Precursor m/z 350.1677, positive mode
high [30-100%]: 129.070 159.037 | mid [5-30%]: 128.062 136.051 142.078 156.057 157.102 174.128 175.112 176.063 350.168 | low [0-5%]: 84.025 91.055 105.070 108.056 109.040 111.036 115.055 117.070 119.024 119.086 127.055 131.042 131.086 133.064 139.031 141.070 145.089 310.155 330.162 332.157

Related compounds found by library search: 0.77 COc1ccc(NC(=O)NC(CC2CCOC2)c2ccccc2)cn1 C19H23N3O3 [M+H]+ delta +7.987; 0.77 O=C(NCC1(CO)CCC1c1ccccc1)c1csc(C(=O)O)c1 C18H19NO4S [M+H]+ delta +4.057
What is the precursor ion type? [M+H]+
Composition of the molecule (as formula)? C18H21F2N3O2
Major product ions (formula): 176.063 C6H8F2N3O+; 175.112 C12H15O+; 159.037 C6H5F2N2O+; 157.102 C12H13+; 156.057 C6H7FN3O+; 142.078 C6H9FN3+; 136.051 C6H6N3O+; 129.070 C10H9+
Structure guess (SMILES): CCC1(CNC(=O)c2cnn(C)c2C(F)F)OCCc2ccccc21
Instrument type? Bruker timsTOF Pro 2
CE: stepped 20/40/60 eV
CCS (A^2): 175.6
